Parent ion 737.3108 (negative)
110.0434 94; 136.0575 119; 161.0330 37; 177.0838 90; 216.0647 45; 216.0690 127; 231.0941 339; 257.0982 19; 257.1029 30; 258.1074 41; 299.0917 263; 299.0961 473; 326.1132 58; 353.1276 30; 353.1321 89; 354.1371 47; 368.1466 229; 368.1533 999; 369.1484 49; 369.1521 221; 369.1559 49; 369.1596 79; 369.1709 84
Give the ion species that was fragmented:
[2M-H]-
What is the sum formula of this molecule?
C19H20FN5O2
Assign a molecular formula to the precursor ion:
C38H39F2N10O4-
For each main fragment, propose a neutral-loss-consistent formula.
368.1533 C19H19FN5O2-, 354.1371 C18H17FN5O2-, 177.0838 C10H10FN2-
Canonical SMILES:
Cn1[nH]c(=O)c2c(C(=O)N3CCN(c4ccc(F)cc4)CC3)cc(C)nc21
Which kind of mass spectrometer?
Bruker timsTOF Pro 2
Which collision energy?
60 eV
CCS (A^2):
261.9
